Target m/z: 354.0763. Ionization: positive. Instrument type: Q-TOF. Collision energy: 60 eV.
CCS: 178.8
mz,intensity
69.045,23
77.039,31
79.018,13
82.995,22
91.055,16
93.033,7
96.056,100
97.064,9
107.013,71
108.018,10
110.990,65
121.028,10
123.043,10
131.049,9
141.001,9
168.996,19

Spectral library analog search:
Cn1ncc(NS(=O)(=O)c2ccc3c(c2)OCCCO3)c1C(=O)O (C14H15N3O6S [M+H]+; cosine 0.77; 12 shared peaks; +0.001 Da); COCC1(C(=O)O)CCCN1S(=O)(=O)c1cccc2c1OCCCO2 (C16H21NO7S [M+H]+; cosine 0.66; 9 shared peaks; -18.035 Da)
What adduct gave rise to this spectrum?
[M+H]+
Formula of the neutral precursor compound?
C14H15N3O6S
Enter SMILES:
Cn1ncc(NS(=O)(=O)c2cccc3c2OCCCO3)c1C(=O)O
